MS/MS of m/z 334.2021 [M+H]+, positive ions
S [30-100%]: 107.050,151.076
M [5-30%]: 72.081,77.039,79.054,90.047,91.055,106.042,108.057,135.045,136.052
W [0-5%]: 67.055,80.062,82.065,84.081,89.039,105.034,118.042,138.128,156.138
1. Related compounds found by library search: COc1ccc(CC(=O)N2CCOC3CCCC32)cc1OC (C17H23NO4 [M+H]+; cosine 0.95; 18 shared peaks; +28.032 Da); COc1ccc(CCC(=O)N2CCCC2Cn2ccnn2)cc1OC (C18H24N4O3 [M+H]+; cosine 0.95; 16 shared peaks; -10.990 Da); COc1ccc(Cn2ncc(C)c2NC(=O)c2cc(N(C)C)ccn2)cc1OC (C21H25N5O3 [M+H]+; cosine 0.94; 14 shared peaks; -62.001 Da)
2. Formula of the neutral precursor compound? C19H27NO4
3. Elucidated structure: COc1ccc(CC(=O)N2CC(C)(C)OC3CCCC32)cc1OC
4. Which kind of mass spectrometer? Bruker timsTOF Pro 2
5. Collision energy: 60 eV
6. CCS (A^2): 185.3
